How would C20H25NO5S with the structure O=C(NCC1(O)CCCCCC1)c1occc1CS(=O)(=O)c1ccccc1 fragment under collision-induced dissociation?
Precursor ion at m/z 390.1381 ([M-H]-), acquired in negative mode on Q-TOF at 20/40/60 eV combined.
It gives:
[63.963,3]
[77.040,9]
[93.035,3]
[141.002,100]
[168.103,7]
[221.028,18]
[390.139,86]
CCS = 190.1
